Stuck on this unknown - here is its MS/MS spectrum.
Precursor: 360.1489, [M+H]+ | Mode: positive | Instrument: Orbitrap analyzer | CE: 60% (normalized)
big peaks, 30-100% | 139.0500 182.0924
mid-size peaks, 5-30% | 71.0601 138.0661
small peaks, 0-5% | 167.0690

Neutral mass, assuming [M+H]+: 360.1489 - 1.0073 = 359.1416 Da.
33 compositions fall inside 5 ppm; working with C17H21N5O2S (+0.1 ppm; RDBE 10).
Fragment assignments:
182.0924 C8H12N3O2+, loss of C9H10N2S
139.0500 C6H7N2O2+, loss of C11H15N3S
138.0661 C6H8N3O+, loss of C11H14N2OS
71.0601 C3H7N2+, loss of C14H15N3O2S
Cleavage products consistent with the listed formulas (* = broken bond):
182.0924 *CCNC(=O)c1cn(C)nc1OC
139.0500 *C(=O)c1cn(C)nc1OC
138.0661 *CNC(=O)c1cn(C)nc1*
These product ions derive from COc1nn(C)cc1C(=O)NCCn1nc(C)c(-c2cccs2)c1C, molecular formula C17H21N5O2S.
